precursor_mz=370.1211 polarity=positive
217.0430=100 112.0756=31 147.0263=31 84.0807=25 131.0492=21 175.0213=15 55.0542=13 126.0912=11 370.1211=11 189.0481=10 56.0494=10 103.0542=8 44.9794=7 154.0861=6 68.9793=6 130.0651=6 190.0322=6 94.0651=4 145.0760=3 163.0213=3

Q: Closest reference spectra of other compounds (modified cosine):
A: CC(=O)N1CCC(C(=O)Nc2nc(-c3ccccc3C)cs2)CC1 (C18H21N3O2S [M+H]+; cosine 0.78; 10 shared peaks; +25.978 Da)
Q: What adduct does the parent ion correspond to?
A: [M+H]+
Q: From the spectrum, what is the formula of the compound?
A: C19H19N3O3S
Q: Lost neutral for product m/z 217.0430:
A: C8H11NO2
Q: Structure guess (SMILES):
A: CC(=O)N1CCC(C(=O)Nc2nc(-c3cc4ccccc4o3)cs2)CC1
Q: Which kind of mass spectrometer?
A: Orbitrap ID-X, MSn scans merged into one pseudo-MS2
Q: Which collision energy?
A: NCE 20/30/40/60 merged
